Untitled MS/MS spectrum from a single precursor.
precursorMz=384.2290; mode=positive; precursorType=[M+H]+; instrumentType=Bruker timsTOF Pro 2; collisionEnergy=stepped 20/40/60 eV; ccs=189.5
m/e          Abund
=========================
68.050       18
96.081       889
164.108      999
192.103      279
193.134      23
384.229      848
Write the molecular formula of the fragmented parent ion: C22H30N3O3+
Peak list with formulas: 192.103 C11H14NO2+; 164.108 C10H14NO+; 96.081 C6H10N+
What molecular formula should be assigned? C22H29N3O3
Substructures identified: amide, methoxy, aniline nitrogen, benzene ring, piperidine, piperazine, pyrrolidine
Resolved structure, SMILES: COc1ccccc1N1CCN(C(=O)C2C3CCC(C3)N2C(=O)C2CC2)CC1
